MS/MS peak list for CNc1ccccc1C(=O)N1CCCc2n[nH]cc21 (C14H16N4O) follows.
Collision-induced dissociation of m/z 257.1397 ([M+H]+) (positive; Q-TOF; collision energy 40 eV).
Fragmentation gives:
(77.0388 15),(78.0463 3),(79.0548 19),(89.0392 3),(91.0545 26),
(105.0338 3),(106.0657 38),(116.0495 46),(132.0444 2),(134.0600 100)
